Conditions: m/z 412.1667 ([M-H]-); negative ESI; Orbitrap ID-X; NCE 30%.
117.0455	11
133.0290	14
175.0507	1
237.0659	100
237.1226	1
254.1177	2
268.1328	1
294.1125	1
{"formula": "C25H23N3O3", "fragments": "237.0659 C14H9N2O2-, 133.0290 C8H5O2-, 117.0455 C7H5N2-", "smiles": "CCc1cccc(C)c1NC(=O)COc1ccccc1C(=O)Nc1ccc(C#N)cc1"}
